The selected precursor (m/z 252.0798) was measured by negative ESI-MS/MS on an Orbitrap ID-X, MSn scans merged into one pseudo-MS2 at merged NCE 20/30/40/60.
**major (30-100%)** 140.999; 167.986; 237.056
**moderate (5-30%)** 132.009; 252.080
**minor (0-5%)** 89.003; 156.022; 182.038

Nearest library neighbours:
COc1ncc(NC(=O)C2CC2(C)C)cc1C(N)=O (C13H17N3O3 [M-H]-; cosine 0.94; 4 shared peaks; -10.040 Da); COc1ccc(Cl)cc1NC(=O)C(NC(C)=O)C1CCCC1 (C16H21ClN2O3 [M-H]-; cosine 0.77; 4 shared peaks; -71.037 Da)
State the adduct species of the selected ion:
[M-H]-
Molecular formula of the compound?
C13H16ClNO2
What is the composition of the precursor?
C13H15ClNO2-
Structure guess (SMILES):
COc1ccc(NC(=O)C2CC2(C)C)cc1Cl
